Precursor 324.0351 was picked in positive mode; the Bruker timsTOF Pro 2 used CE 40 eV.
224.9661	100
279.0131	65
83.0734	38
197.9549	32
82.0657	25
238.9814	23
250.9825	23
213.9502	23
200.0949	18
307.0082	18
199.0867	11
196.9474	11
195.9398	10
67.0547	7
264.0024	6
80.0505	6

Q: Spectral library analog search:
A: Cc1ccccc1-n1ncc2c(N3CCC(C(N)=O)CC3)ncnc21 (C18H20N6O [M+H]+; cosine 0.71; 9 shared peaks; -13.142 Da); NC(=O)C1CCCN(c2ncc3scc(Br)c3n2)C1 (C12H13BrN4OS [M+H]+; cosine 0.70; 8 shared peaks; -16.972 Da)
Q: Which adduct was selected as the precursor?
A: [M+H]+
Q: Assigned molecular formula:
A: C13H14BrN3O2
Q: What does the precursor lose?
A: CH3NO (formamide (or NH3 + CO)) to 279.0131
Q: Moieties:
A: amide; benzene ring; piperidine; aryl bromide
Q: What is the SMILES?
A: C1CCC(C(N)=O)CN1c1noc2ccc(Br)cc12
